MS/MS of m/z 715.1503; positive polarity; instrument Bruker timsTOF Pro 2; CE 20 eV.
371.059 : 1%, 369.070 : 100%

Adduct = [2M+Na]+
Neutral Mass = 346.0799
Formula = C14H16F2N2O4S
Precursor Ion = C28H32F4N4NaO8S2+
